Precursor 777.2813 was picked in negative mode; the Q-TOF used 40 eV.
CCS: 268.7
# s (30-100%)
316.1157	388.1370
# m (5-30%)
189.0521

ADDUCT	[2M-H]-
FORMULA	C21H21F2NO4
FRAGMENTS	388.1370 C21H20F2NO4-, 316.1157 C18H16F2NO2-, 189.0521 C12H7F2-
SMILES	O=C(O)CCN(C(=O)c1ccc(-c2ccc(F)cc2)cc1F)C1CCOCC1
